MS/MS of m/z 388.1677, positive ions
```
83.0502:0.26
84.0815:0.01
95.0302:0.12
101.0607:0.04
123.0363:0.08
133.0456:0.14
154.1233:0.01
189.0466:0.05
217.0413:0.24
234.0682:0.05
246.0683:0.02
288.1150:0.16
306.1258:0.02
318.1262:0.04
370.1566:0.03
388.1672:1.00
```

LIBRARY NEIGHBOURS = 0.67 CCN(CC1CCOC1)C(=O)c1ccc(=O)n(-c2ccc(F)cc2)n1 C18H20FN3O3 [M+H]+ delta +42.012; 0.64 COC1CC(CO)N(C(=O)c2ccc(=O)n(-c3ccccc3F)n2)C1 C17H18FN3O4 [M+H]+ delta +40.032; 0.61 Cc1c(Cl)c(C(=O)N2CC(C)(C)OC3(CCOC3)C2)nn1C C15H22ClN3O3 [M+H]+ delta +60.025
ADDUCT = [M+H]+
FORMULA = C20H22FN3O4
SMILES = CCC1CN(C(=O)c2ccc(=O)n(-c3ccc(F)cc3)n2)CC2(CCOC2)O1
INSTRUMENT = Bruker timsTOF Pro 2
COLLISION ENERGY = 20/40/60 eV combined
CCS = 191.9
